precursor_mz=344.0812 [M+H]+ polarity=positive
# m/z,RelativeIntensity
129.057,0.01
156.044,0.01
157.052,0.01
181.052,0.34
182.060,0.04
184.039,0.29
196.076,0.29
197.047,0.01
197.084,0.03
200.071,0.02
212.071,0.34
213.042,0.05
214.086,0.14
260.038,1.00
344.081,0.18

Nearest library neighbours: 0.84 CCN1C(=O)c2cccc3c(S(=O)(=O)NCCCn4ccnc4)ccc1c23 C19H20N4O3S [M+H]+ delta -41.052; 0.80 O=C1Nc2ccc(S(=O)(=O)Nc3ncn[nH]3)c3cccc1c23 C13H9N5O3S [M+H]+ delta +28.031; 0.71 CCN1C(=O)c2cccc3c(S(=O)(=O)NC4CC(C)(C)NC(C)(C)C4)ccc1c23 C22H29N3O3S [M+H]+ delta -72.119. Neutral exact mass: 343.0739. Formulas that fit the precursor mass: C15H13N5O3S (0.0 ppm), C14H15ClFN3O4 (+1.2 ppm), C15H10F5N3O (-1.4 ppm); 47 CHNOPSFCl formulas within 5 ppm. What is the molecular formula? C15H13N5O3S. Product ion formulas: 260.038 C13H10NO3S+, 196.076 C13H10NO+, 181.052 C12H7NO+. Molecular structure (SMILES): CCN1C(=O)c2cccc3c(S(=O)(=O)Nc4ncn[nH]4)ccc1c23. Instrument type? Orbitrap ID-X. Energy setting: stepped or merged NCE 15/20/60.
